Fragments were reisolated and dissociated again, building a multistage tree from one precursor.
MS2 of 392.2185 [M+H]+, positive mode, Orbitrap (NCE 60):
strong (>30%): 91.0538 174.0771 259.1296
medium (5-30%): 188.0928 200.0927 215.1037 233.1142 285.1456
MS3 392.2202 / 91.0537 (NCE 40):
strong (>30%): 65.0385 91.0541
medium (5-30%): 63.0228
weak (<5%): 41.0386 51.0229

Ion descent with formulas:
C21H26N7O+, minus C14H19N7O gives C7H7+
Which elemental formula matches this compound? C21H25N7O. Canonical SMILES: c1ccc(CN2CCN(c3nc(N4CCOCC4)c4nccnc4n3)CC2)cc1.
